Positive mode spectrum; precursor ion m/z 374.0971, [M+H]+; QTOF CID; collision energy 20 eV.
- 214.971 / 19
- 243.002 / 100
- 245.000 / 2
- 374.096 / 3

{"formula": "C16H24BrNO4", "fragments": "243.002 C10H12BrO2+, 214.971 C8H8BrO2+", "smiles": "CCOc1c(Br)cc(CNCC2(O)CCOCC2)cc1OC"}
